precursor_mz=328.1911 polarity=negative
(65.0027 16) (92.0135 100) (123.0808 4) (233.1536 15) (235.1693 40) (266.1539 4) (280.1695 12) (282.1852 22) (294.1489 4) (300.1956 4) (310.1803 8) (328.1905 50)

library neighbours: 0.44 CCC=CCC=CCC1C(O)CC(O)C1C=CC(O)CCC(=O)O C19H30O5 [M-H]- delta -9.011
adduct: [M-H]-
formula: C20H27NO3
precursor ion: C20H26NO3-
fragments: 282.1852 C19H24NO-; 235.1693 C15H23O2-; 92.0135 C5H2NO-
groups: alcohol; nitrile; epoxide; steroid-type tetracycle
smiles: CC12CCC3C(CCC45OC4C(O)=C(C#N)CC35C)C1CCC2O
name: Trilostane
instrument: Orbitrap ID-X
collision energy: NCE 45%
